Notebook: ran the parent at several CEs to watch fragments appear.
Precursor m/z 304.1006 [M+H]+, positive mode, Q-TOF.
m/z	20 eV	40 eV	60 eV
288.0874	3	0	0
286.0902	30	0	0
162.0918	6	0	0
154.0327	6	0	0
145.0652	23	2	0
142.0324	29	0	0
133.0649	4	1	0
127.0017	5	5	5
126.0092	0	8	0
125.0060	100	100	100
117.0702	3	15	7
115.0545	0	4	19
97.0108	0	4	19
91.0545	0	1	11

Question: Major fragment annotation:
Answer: 286.0902 C16H16NO2S+; 145.0652 C10H9O+; 142.0324 C6H8NOS+; 125.0060 C6H5OS+; 117.0702 C9H9+; 115.0545 C9H7+; 97.0108 C5H5S+; 91.0545 C7H7+
Question: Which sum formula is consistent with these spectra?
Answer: C16H17NO3S
Question: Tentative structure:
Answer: Cc1ccc(C(=O)NCC(Cc2ccccc2)C(=O)O)s1
